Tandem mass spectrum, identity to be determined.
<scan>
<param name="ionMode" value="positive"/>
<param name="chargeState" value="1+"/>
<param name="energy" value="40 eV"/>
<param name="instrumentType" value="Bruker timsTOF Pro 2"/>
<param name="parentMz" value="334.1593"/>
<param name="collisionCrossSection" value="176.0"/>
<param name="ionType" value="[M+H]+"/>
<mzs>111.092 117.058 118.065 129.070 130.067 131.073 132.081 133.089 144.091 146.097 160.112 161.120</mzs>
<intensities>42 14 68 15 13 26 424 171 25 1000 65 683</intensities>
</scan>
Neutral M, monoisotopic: 333.1511. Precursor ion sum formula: C17H24N3O2S+. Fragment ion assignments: 161.120 C11H15N+, 146.097 C10H12N+, 133.089 C9H11N+, 132.081 C9H10N+, 118.065 C8H8N+. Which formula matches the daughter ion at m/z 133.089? C9H11N+. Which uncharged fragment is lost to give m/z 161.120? C6H9N2O2S. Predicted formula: C17H23N3O2S. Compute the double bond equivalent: 8. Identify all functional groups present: aniline nitrogen, sulfonamide, benzene ring, imidazole. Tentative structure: c1(C)nc(S(=O)(=O)N2CCCC(C)c3ccccc32)cn1CC. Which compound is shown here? 1-[(1-ethyl-2-methyl-1H-imidazol-4-yl)sulfonyl]-5-methyl-2,3,4,5-tetrahydro-1H-1-benzazepine.
